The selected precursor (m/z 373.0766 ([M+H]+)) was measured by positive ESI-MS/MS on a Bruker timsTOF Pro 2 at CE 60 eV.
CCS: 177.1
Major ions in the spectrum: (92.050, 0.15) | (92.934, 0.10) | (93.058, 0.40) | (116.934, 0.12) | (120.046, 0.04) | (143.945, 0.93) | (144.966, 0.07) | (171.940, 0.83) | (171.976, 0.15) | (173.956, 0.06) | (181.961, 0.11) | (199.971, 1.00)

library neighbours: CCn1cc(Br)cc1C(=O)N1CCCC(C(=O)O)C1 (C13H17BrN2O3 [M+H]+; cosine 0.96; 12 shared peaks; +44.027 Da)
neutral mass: 372.0685
formula: C15H21BrN2O4
fragments: 199.971 C7H7BrNO+; 181.961 C7H5BrN+; 173.956 C5H5BrNO+; 171.976 C6H7BrN+; 171.940 C5H3BrNO+; 143.945 C4H3BrN+; 93.058 C6H7N+; 92.050 C6H6N+
groups: carboxylic acid, amide, aryl bromide
smiles: CCn1cc(Br)cc1C(=O)N(CCC(=O)O)C1CCOCC1
